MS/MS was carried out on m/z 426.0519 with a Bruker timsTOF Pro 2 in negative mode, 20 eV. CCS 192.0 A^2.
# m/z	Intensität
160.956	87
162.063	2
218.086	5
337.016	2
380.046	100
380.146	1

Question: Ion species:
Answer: [M+HCOO]-
Question: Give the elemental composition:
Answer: C18H17Cl2NO4
Question: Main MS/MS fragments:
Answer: 380.046 C18H16Cl2NO4-; 160.956 C6H3Cl2O-
Question: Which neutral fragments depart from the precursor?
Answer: CH2O2 (formic acid from the adduct) to 380.046
Question: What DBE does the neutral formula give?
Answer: 10
Question: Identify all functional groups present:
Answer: lactam, alcohol, benzene ring, aryl chloride
Question: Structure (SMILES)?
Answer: c1(OCC(O)COc2c(Cl)cccc2Cl)ccc2c(c1)NC(=O)CC2
